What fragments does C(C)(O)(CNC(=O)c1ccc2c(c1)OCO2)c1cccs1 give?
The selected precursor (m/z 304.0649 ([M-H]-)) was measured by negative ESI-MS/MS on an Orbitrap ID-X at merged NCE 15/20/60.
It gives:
High: m/z 220.0611 [C11H10NO4-]
Mid: m/z 82.9955 [C4H3S-], 70.0292 [C3H4NO-], 304.0644 [C15H14NO4S-], 98.0241 [C4H4NO2-]
Low: m/z 91.0182 [C6H3O-], 41.9980 [CNO-], 109.0288 [C6H5O2-], 121.0288 [C7H5O2-]
